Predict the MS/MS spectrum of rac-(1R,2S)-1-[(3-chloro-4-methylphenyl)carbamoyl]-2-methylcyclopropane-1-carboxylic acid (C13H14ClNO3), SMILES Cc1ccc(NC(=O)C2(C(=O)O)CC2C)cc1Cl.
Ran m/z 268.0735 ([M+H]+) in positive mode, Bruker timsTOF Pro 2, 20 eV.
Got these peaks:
S (>30%): 250.063 [C13H13ClNO2+], 142.042 [C7H9ClN+], 127.039 [C6H7O3+], 109.029 [C6H5O2+]. M (5-30%): 222.033 [C11H9ClNO2+], 215.094 [C13H13NO2+], 214.086 [C13H12NO2+], 81.034 [C5H5O+].
CCS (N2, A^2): 161.9
